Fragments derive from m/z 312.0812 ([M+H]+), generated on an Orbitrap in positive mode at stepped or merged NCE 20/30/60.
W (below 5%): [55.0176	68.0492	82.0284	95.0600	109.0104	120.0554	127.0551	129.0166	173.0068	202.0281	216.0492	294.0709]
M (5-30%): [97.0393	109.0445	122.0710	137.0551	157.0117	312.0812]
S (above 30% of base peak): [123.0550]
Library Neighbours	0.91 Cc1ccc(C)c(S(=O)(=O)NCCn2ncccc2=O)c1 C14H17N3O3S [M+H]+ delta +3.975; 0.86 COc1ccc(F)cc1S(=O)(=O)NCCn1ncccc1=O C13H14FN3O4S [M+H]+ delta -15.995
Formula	C13H14FN3O3S
Precursor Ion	C13H15FN3O3S+
Fragments	157.0117 C7H6FOS+, 123.0550 C6H7N2O+, 97.0393 C4H5N2O+
Groups	sulfonamide; benzene ring; aryl fluoride
Smiles	Cc1cc(S(=O)(=O)NCCn2ncccc2=O)ccc1F
